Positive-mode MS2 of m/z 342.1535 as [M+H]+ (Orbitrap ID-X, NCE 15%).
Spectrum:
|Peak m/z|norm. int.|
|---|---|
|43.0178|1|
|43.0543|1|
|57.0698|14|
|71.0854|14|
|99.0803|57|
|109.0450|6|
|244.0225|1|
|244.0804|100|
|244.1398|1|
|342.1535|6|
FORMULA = C17H24FNO3S
SMILES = c1ccc(CN(C(=O)CC(C)(C)C)C2CCS(=O)(=O)C2)c(F)c1
